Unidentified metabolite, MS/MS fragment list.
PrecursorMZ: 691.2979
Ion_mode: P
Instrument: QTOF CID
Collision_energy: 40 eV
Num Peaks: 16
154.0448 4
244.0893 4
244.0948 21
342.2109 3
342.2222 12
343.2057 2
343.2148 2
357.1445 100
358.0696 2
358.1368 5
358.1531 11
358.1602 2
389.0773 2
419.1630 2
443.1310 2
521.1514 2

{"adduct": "[2M+Na]+", "neutral_mass": "334.1529", "precursor_ion": "C34H44N4NaO10+", "formula": "C17H22N2O5", "rdbe": "8", "groups": "carboxylic acid, amide, benzene ring, morpholine", "smiles": "c1cc(C)ccc1C(CC(=O)N1CCOCC1C(=O)O)NC(C)=O"}
